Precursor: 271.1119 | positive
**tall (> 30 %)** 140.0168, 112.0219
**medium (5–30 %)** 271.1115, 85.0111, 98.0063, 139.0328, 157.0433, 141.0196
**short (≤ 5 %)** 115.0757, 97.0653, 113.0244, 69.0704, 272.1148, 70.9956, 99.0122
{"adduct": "[M+H]+", "formula": "C12H18N2O3S", "smiles": "C(=O)(O)CCC(C)(C)NC(=O)CCc1cscn1", "instrument": "Bruker timsTOF Pro 2", "collision_energy": "20/40/60 eV combined", "ccs": "162.0"}
